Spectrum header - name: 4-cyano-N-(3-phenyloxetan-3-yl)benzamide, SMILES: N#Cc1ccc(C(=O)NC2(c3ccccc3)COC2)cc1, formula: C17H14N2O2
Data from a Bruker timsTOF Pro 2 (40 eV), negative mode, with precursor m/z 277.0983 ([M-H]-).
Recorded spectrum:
- large [> 30 %]: 102.0346 [C7H4N-]
- medium [5–30 %]: 116.0501 [C8H6N-]; 144.0452 [C9H6NO-]
- small [≤ 5 %]: 232.0633 [C15H8N2O-]
CCS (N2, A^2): 177.7
